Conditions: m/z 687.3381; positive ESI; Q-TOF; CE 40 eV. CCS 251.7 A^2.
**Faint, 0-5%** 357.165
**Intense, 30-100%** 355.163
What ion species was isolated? [2M+Na]+
Neutral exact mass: 332.1736
What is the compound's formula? C18H24N2O4
